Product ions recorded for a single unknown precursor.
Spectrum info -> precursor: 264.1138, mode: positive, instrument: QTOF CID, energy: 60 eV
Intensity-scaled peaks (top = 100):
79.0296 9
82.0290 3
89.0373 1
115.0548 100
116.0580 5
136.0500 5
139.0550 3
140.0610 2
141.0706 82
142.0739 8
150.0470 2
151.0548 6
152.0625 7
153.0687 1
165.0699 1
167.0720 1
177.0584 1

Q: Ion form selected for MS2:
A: [M+H]+
Q: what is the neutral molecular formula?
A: C16H13N3O
Q: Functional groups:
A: aniline nitrogen, nitrile, benzene ring
Q: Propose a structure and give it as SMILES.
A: CNc1oc(Cc2cccc3ccccc23)nc1C#N
